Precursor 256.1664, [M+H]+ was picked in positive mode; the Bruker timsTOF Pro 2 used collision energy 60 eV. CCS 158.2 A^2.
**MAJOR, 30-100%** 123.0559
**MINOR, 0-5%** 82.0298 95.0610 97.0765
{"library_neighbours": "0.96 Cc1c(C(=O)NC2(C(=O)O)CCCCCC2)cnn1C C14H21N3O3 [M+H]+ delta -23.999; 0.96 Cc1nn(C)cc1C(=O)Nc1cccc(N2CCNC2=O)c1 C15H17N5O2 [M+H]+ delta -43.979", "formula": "C12H21N3O3", "fragments": "123.0559 C6H7N2O+", "smiles": "COCC(C)(CCO)NC(=O)c1cnn(C)c1C"}
